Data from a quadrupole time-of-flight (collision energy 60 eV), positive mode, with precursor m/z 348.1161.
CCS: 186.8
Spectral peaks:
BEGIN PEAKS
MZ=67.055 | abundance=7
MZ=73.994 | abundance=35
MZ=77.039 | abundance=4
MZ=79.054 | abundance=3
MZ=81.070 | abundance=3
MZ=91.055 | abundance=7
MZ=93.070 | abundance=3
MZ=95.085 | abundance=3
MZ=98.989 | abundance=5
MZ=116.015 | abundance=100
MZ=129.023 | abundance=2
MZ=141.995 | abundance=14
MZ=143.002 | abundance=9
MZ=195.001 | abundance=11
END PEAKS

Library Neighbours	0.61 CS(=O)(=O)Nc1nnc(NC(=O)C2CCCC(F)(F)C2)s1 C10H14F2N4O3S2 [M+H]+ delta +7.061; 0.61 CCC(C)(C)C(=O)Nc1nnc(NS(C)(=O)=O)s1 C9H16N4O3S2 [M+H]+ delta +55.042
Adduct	[M+H]+
Neutral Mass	347.1086
Formula	C12H21N5O3S2
Groups	amide, primary amine, sulfonamide
Smiles	NC1CCCCCCC1C(=O)Nc1nnc(NS(C)(=O)=O)s1
